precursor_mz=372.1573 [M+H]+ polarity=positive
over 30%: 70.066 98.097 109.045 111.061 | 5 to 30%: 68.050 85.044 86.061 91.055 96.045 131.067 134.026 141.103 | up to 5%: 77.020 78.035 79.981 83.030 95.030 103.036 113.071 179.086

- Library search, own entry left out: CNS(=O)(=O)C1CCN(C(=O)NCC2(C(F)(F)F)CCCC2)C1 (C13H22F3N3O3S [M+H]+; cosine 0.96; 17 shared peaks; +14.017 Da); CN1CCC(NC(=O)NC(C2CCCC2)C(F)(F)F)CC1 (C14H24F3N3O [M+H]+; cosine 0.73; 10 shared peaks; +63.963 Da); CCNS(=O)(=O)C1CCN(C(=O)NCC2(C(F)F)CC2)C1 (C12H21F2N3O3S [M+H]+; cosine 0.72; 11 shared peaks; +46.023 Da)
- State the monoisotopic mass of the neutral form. 371.1490
- Assigned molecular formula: C14H24F3N3O3S
- Which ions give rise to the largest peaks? 141.103 C7H13N2O+, 134.026 C4H8NO2S+, 131.067 C7H9F2+, 111.061 C7H8F+, 98.097 C6H12N+, 96.045 C5H6NO+, 70.066 C4H8N+, 68.050 C4H6N+
- Do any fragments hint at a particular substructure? 70.066 = pyrrolinium (proline/pyrrolidine immonium)
- Identify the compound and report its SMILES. CCNS(=O)(=O)C1CCN(C(=O)NCC2(C(F)(F)F)CCCC2)C1
- Instrument: Bruker timsTOF Pro 2
- Energy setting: 60 eV
- Collision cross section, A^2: 178.7
